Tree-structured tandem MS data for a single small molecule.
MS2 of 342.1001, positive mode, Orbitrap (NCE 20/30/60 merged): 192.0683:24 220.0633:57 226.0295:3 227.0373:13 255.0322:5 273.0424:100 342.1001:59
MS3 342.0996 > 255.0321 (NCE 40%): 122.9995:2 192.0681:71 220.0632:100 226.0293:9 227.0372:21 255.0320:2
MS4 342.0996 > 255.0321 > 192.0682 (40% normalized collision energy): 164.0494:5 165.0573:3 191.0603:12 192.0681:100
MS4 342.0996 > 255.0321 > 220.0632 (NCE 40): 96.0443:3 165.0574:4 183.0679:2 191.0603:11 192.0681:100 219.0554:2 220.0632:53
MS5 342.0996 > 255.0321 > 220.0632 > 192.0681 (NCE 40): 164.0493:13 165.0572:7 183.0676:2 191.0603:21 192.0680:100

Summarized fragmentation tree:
C18H17ClN3O2+ -(C4H9NO)-> C14H8ClN2O+ -(CClO)-> C13H8N2+
C18H17ClN3O2+ -(C4H9NO)-> C14H8ClN2O+ -(Cl)-> C14H8N2O+ -(CO)-> C13H8N2+
Question: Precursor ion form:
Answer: [M+H]+
Question: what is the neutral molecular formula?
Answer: C18H16ClN3O2
Question: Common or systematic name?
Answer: 4-[3-(4-CHLOROPHENYL)IMIDAZO[1,2-A]PYRIDINE-2-CARBONYL]MORPHOLINE
Question: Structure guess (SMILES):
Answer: O=C(c1nc2ccccn2c1-c1ccc(Cl)cc1)N1CCOCC1
